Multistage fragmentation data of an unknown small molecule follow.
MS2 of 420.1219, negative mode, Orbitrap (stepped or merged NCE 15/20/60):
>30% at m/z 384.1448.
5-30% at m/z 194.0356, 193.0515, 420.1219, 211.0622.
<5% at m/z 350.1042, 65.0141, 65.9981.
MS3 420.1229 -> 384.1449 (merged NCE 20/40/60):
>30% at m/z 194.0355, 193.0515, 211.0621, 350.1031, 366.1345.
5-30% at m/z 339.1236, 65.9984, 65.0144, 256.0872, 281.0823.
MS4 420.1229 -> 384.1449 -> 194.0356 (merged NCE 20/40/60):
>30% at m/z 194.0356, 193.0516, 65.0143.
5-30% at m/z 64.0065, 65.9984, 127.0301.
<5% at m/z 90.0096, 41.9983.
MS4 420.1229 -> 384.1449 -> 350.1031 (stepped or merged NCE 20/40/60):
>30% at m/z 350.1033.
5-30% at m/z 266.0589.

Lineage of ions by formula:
C22H19ClN5O2- -(ClH)-> C22H18N5O2- -(C11H14N2O)-> C11H4N3O-
C22H19ClN5O2- -(ClH)-> C22H18N5O2- -(CH6O)-> C21H12N5O-
Which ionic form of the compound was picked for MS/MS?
[M+Cl]-
Top-ranked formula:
C22H19N5O2
Compound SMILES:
n1cc(C(=O)c2cccc(C#N)c2)c(N)n1-c1cc(C(=O)NC2CC2)ccc1C
What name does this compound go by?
Acumapimod
